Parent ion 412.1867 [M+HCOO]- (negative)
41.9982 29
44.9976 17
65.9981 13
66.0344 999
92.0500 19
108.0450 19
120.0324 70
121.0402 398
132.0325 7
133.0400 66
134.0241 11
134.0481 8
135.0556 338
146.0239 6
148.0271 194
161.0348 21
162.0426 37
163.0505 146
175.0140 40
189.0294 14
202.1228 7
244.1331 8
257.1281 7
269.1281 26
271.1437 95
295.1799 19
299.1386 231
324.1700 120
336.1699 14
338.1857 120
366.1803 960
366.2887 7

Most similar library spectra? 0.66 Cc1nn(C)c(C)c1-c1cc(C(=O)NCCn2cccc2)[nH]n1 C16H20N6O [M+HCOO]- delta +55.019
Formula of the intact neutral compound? C21H25N3O3
Annotate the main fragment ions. 366.1803 C21H24N3O3-; 121.0402 C6H5N2O-; 66.0344 C4H4N-
What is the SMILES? O=C(CC1(Cn2cccc2)CCCCC1)Nc1ccc2c(c1)OCC(=O)N2
Common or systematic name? N-(3-oxo-3,4-dihydro-2H-1,4-benzoxazin-7-yl)-2-[1-(1H-pyrrol-1-ylmethyl)cyclohexyl]acetamide
Which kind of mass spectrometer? Orbitrap ID-X, MSn scans merged into one pseudo-MS2
Collision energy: stepped or merged NCE 15/20/40/60
